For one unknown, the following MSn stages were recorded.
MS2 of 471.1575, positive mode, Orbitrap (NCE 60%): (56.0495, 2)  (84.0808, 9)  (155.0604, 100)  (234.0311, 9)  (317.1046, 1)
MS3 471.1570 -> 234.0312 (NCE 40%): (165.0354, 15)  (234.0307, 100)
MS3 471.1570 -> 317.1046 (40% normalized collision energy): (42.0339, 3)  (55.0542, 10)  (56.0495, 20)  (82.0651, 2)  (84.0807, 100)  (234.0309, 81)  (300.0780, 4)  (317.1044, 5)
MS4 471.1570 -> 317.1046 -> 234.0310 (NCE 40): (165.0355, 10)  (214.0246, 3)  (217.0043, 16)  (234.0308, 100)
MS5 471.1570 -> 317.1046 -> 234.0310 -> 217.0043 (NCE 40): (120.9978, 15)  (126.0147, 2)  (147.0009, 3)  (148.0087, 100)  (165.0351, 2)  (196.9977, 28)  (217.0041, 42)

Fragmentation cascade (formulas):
C23H22F3N6S+ -(C15H15N3)-> C8H7F3N3S+
C23H22F3N6S+ -(C10H6N2)-> C13H16F3N4S+ -(C5H9N)-> C8H7F3N3S+ -(H3N)-> C8H4F3N2S+
The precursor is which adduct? [M+H]+. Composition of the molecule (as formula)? C23H21F3N6S. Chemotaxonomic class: Thienopyrimidines. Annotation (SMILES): N#Cc1cc2cc(CN3CCC(Nc4ncnc5sc(CC(F)(F)F)cc45)CC3)ccc2[nH]1.
